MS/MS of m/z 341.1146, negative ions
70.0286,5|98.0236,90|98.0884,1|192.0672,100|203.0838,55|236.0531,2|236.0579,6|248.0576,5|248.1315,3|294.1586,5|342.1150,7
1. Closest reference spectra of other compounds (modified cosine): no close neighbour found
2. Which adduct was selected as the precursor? [M-H]-
3. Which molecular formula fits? C18H18N2O5
4. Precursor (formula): C18H17N2O5-
5. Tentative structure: Cc1cc(CNC(=O)C2CC(=O)N(c3ccccc3)C2)oc1C(=O)O
6. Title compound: 3-methyl-5-{[(5-oxo-1-phenylpyrrolidin-3-yl)formamido]methyl}furan-2-carboxylic acid
7. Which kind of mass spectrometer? Bruker timsTOF Pro 2
8. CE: 20/40/60 eV combined
9. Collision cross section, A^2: 191.5
